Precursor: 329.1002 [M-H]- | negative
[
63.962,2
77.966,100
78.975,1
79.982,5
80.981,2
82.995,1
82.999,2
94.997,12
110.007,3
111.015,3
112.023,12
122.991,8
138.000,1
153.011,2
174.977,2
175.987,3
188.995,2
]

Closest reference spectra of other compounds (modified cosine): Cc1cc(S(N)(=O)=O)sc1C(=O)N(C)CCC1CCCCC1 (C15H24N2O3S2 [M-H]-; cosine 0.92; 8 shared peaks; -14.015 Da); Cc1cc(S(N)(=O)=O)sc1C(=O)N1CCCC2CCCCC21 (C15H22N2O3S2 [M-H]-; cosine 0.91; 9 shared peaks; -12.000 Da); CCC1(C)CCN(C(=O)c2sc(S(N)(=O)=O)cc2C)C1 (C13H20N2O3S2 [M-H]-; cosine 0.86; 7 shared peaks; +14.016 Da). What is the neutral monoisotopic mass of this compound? 330.1072. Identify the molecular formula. C14H22N2O3S2. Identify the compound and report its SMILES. Cc1cc(S(N)(=O)=O)sc1C(=O)N(C)CC1CCCCC1. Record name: N-(cyclohexylmethyl)-N,3-dimethyl-5-sulfamoylthiophene-2-carboxamide. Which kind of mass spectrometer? Bruker timsTOF Pro 2. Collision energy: 60 eV. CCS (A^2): 181.6.
